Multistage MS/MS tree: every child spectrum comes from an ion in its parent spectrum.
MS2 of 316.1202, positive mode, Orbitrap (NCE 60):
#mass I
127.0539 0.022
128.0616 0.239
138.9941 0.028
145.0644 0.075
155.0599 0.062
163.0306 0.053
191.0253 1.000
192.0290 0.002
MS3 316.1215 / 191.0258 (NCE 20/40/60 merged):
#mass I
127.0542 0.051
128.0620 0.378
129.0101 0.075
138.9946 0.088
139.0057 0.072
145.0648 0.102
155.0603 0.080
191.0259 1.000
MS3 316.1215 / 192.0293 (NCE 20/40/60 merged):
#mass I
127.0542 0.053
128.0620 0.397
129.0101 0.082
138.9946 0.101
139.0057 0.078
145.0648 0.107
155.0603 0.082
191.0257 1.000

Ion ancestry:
C17H19ClN3O+, minus C6H11N3 gives C11H8ClO+
adduct: [M+H]+
formula: C17H18ClN3O
smiles: Clc1cccc(-c2ccc(CNCCCn3ccnc3)o2)c1
name: N-{[5-(3-chlorophenyl)-2-furyl]methyl}-N-[3-(1H-imidazol-1-yl)propyl]amine
